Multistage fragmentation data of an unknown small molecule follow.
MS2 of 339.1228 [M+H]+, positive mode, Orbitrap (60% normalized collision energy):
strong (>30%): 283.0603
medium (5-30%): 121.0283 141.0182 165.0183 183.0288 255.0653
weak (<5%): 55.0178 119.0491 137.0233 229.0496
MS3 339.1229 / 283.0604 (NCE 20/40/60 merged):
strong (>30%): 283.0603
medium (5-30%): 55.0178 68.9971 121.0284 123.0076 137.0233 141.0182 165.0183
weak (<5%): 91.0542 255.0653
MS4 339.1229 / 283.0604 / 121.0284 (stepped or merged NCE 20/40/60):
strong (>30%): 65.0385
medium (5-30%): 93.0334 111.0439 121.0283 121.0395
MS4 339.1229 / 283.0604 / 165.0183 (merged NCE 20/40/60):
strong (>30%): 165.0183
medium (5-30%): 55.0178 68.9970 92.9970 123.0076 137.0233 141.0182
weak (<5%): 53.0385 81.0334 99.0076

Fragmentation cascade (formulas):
C20H19O5+, minus C4H8 gives C16H11O5+
{"formula": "C20H18O5", "class": "Isoflavonoids", "smiles": "CC(C)=CCc1c(O)cc2occ(-c3ccc(O)cc3)c(=O)c2c1O", "name": "Wighteone"}
